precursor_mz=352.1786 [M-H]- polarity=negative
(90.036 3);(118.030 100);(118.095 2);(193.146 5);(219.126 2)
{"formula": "C19H23N5O2", "rdbe": "11", "smiles": "CC(C)c1nc(C2CCCCN2C(=O)COc2ccccc2C#N)n[nH]1", "name": "2-(2-oxo-2-{2-[5-(propan-2-yl)-1H-1,2,4-triazol-3-yl]piperidin-1-yl}ethoxy)benzonitrile", "instrument": "Bruker timsTOF Pro 2", "collision_energy": "40 eV", "ccs": "189.0"}
